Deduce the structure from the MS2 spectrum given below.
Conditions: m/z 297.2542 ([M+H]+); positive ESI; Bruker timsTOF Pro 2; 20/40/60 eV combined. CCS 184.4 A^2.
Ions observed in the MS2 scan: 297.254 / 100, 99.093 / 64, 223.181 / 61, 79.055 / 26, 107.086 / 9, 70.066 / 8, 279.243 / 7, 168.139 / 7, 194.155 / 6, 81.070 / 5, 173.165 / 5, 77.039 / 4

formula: C17H32N2O2
smiles: CC(C)(O)CCN1CCN(C(=O)CCC2CCCC2)CC1
